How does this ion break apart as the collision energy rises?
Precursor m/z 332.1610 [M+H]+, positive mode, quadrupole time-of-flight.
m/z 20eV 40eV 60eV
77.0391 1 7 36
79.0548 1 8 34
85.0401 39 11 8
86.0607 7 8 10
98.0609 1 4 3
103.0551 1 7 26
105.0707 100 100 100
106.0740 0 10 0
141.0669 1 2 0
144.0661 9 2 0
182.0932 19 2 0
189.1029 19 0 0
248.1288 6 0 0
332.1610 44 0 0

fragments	182.0932 C8H12N3O2+; 105.0707 C8H9+; 103.0551 C8H7+; 85.0401 C3H5N2O+; 79.0548 C6H7+; 77.0391 C6H5+
formula	C17H21N3O4
smiles	N1(C(=O)COCCc2ccccc2)CCOCC1c1nnc(C)o1
